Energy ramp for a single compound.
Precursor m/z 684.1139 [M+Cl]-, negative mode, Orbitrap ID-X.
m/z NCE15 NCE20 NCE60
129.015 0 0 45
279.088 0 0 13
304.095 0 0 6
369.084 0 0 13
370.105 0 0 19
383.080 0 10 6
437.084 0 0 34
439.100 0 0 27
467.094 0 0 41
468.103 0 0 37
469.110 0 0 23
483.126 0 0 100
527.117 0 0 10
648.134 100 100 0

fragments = 648.134 C31H24F2N5O7S-
formula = C31H25F2N5O7S
smiles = COc1ncc(-c2ccc3c(Nc4cc(Oc5cc(F)cc(F)c5)cc(C(=O)O)c4)c(S(=O)(=O)NC4CC4)cnc3c2)c(OC)n1
